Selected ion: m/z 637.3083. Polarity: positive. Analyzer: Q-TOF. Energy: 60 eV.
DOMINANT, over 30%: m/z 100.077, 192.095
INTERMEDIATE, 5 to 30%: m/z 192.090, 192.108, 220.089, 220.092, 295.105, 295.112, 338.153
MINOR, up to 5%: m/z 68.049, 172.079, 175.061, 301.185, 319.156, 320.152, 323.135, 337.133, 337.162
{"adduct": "[2M+H]+", "formula": "C16H19FN4O2", "groups": "amide; methoxy; secondary amine; benzene ring; pyrrolidine; pyrazole; aryl fluoride", "smiles": "COC1CNC(C(=O)Nc2cnn(-c3ccccc3F)c2C)C1", "name": "(2R,4R)-N-[1-(2-fluorophenyl)-5-methyl-1H-pyrazol-4-yl]-4-methoxypyrrolidine-2-carboxamide"}
